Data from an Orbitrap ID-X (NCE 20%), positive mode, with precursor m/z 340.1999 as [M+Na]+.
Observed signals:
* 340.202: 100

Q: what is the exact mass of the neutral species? 317.2103. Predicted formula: C18H27N3O2. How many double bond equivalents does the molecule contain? 7.
